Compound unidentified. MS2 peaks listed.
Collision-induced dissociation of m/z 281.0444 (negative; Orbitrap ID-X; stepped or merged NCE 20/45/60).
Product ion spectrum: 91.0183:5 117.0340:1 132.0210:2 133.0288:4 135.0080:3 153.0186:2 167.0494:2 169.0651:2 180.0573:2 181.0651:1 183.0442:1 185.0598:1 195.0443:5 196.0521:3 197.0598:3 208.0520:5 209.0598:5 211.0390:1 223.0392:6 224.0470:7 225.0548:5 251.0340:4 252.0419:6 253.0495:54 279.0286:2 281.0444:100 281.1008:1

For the [M-H]- case the neutral comes to 281.0444 + 1.0073 = 282.0517 Da.
Filtering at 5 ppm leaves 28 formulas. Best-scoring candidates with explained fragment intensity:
C14H12F2O2S -3.3 ppm, 100%
C5H14F3N4O2PS -3.7 ppm, 100%
C16H10O5 -4.1 ppm, 100%
C6H14ClF3N4OS -4.3 ppm, 78%
C7H12FN4O5P -4.5 ppm, 100%
Equal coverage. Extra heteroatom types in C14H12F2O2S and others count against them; C16H10O5 stands (-4.1 ppm, RDBE 12).
Main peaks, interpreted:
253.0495 C15H9O4-, loss of carbon monoxide (CO)
252.0419 C15H8O4-, loss of CHO
225.0548 C14H9O3-, loss of C2O2
224.0470 C14H8O3-, loss of C2HO2
223.0392 C14H7O3-, loss of C2H2O2
209.0598 C14H9O2-, loss of C2O3
208.0520 C14H8O2-, loss of C2HO3
133.0288 C8H5O2-, loss of C8H4O3
91.0183 C6H3O-, loss of C10H6O4
Assigned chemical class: Isoflavonoids
The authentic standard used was Pseudobaptigenin, C16H10O5, SMILES O=c1c(-c2ccc3c(c2)OCO3)coc2cc(O)ccc12.
